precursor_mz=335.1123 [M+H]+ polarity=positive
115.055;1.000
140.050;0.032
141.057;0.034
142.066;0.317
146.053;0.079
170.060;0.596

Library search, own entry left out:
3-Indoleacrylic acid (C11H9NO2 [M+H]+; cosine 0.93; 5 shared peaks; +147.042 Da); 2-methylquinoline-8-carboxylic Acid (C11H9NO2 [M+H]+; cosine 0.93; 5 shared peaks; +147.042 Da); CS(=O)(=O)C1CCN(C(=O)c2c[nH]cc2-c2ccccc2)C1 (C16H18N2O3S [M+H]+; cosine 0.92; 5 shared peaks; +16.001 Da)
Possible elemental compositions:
C11H19N4O6P (+2.4 ppm), C16H13F3N4O (+2.6 ppm), C13H20ClFN4OS (+5.9 ppm), C13H19F5O2S (+7.3 ppm), C13H17F3N4OS (-7.5 ppm); 80 CHNOPSFCl formulas within 10 ppm
MolecularFormula:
C16H13F3N4O
Assign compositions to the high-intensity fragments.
170.060 C11H8NO+; 146.053 C5H6F2N3+; 142.066 C10H8N+; 140.050 C10H6N+
Please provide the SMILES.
Cc1c(C(F)(F)F)n[nH]c1NC(=O)Cc1cnc2ccccc2c1
Which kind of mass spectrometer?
Bruker timsTOF Pro 2
Energy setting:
60 eV
CCS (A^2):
180.1
